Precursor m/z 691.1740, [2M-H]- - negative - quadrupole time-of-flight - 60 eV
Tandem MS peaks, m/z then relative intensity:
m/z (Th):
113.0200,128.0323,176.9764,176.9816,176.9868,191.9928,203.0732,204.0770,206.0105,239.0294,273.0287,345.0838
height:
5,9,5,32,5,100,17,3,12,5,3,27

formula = C13H16F2N4O3S
fragments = 345.0838 C13H15F2N4O3S-
smiles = CCC(O)Cn1cc(CNS(=O)(=O)c2ccc(F)c(F)c2)nn1
